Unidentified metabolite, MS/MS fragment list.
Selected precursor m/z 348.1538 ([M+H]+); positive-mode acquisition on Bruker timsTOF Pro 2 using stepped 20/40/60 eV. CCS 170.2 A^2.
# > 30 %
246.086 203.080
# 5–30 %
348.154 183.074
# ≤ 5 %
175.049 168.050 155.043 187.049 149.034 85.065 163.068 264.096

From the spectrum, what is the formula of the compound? C15H20F3N3O3
Q: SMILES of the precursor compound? O=C(OCC1CCCO1)N1CCC(c2ncc(C(F)(F)F)[nH]2)CC1
